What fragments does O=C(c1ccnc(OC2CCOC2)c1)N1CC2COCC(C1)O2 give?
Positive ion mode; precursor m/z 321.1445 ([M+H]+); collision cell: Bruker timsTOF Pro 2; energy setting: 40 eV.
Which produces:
71.0494 7; 94.0290 15; 112.0764 4; 122.0241 99; 128.0712 10; 251.1032 100; 291.1353 5; 321.1432 7
